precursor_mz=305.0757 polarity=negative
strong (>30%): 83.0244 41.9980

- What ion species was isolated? [M-H]-
- Proposed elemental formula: C18H14N2OS
- Precursor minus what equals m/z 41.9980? C17H13NS
- Structure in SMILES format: CC(=O)Nc1nc(-c2ccc3c(c2)Cc2ccccc2-3)cs1
- Instrument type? Orbitrap ID-X
- Collision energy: NCE 60%
